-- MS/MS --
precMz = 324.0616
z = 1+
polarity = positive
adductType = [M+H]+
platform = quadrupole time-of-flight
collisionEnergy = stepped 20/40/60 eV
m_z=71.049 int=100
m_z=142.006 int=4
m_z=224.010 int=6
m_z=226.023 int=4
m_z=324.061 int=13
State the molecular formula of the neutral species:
C13H13ClF3NO3
Molecular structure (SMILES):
O=C(Nc1ccc(OCC(F)(F)F)c(Cl)c1)C1CCCO1
